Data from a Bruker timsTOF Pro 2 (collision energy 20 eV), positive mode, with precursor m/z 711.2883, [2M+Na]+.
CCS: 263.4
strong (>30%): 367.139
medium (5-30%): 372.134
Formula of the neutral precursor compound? C17H20N4O4.
